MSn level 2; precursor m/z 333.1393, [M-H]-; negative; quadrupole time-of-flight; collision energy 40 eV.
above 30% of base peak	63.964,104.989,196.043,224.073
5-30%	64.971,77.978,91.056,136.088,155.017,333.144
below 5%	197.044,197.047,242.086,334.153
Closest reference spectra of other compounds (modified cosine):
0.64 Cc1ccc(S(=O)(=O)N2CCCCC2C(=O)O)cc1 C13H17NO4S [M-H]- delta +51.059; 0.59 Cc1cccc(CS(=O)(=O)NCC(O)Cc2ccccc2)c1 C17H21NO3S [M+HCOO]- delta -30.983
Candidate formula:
C16H22N4O2S
Fragment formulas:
196.043 C9H10NO2S-, 155.017 C7H7O2S-, 63.964 O2S-
Structure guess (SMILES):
CC(NS(=O)(=O)Cc1ccccc1)c1nnc2n1CCCCC2
